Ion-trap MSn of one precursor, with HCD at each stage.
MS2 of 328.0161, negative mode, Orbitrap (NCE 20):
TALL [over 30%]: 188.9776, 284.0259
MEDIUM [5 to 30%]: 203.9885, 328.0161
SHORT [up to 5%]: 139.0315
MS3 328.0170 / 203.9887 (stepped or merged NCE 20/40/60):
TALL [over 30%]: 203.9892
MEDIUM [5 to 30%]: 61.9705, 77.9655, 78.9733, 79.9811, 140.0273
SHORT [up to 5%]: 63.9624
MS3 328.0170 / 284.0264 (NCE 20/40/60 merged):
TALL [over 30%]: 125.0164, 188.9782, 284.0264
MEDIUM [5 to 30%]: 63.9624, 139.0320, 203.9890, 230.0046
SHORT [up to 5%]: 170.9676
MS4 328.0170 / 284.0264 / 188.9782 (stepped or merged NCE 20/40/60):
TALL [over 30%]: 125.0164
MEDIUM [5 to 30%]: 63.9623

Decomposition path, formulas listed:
C12H11ClN3O4S-, minus C5H4N2O2 gives C7H7ClNO2S-
C12H11ClN3O4S-, minus CO2 gives C11H11ClN3O2S-, minus C4H5N3 gives C7H6ClO2S-
Which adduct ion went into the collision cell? [M-H]-
Provide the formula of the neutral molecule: C12H12ClN3O4S
Connectivity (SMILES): Cc1cc(Cl)ccc1S(=O)(=O)Nc1cnn(CC(=O)O)c1
